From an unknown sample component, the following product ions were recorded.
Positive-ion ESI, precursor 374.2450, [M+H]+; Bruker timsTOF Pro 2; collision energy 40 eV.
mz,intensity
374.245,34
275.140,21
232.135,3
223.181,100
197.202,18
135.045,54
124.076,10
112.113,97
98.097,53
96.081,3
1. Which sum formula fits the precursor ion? C21H32N3O3+
2. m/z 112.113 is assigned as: C7H14N+
3. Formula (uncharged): C21H31N3O3
4. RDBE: 8
5. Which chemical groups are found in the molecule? tertiary amine, urea, benzene ring, piperidine
6. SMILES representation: O=C(NCc1cccc2c1OCO2)N1CCCC(CN2CCCCCC2)C1
